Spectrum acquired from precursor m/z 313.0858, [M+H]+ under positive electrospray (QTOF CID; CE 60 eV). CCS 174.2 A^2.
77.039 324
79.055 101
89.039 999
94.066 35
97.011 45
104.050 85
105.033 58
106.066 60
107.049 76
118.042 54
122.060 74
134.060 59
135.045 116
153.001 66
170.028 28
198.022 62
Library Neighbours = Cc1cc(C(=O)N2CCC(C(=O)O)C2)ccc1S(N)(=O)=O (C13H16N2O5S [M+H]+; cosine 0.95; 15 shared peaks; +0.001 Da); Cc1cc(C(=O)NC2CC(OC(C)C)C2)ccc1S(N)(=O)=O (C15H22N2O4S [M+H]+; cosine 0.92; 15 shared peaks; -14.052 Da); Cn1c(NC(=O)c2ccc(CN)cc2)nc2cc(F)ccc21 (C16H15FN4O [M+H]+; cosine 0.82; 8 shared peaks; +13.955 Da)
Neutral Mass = 312.0780
Formula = C13H16N2O5S
Fragments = 104.050 C7H6N+, 89.039 C7H5+, 77.039 C6H5+
Smiles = Cc1cc(C(=O)N2CCCC2C(=O)O)ccc1S(N)(=O)=O
